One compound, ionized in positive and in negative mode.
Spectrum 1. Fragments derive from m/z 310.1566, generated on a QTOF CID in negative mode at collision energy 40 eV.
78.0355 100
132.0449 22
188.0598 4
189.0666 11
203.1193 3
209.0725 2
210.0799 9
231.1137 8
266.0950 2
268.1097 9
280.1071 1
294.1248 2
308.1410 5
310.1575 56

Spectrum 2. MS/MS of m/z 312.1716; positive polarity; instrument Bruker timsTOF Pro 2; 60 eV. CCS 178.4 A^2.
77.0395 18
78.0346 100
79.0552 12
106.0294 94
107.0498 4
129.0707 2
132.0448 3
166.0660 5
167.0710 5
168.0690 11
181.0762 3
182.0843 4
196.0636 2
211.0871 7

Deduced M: 311.1639 from 310.1566 as [M-H]-; 311.1643 from 312.1716 as [M+H]+.
Neutral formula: C18H21N3O2. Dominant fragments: from the [M+H]+ precursor, 211.0871 C13H11N2O+; 168.0690 C11H8N2+; 106.0294 C6H4NO+; 78.0346 C5H4N+; 77.0395 C6H5+. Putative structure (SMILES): Cc1ccc(NC(=O)c2cccnc2)cc1C(=O)N(C)C(C)C.
